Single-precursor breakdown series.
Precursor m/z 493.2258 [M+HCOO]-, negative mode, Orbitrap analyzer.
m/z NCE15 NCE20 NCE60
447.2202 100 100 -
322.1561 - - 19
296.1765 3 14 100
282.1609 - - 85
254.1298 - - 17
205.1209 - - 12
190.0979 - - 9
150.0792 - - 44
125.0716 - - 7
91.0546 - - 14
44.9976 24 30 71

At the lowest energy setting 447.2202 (C26H28FN4O2-) is the base peak; at the highest, 296.1765 (C18H22N3O-) is.
Fragment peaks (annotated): 447.2202 C26H28FN4O2-, 322.1561 C19H20N3O2-, 296.1765 C18H22N3O-, 282.1609 C17H20N3O-, 254.1298 C15H16N3O-, 150.0792 C8H10N2O-, 91.0546 C7H7-
Which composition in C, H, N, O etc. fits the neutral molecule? C26H29FN4O2
Propose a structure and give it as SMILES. C1Cc2c(nc(C(C)C)n(CC(=O)NCc3ccc(F)cc3)c2=O)CN1Cc1ccccc1
